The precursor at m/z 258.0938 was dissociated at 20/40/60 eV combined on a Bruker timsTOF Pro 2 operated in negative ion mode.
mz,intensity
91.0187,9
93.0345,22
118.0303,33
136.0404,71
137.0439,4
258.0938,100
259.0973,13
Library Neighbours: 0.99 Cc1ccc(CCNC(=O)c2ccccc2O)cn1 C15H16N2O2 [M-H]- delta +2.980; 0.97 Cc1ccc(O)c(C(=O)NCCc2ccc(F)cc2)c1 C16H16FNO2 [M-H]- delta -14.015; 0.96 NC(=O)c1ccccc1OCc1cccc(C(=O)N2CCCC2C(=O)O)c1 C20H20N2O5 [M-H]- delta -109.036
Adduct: [M-H]-
Formula: C15H14FNO2
Rdbe: 9
Smiles: O=C(NCCc1ccc(F)cc1)c1ccccc1O
